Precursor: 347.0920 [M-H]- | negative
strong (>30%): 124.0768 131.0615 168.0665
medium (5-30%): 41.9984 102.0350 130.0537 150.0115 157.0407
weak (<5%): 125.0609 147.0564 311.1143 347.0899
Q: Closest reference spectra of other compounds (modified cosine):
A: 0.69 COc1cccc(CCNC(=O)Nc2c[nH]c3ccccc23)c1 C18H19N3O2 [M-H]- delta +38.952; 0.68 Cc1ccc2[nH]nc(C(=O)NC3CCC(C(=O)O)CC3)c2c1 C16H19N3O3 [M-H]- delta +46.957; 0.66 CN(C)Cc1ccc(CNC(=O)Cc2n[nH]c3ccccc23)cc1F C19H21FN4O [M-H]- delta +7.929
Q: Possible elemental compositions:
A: C16H17ClN4O3 (+1.0 ppm), C14H21F5S2 (-3.5 ppm), C18H17FO6 (-4.7 ppm); 53 CHNOPSFCl formulas within 5 ppm
Q: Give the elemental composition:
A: C16H17ClN4O3
Q: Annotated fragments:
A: 311.1143 C16H15N4O3-; 168.0665 C8H10NO3-; 157.0407 C9H5N2O-; 124.0768 C7H10NO-; 41.9984 CNO-
Q: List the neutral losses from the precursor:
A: ClH (hydrogen chloride) to 311.1143
Q: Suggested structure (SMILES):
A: O=C(NC1CCC(C(=O)O)CC1)c1cnnn1-c1ccccc1Cl
Q: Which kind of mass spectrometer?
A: Orbitrap ID-X, MSn scans merged into one pseudo-MS2
Q: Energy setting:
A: NCE 20/30/40/60 merged
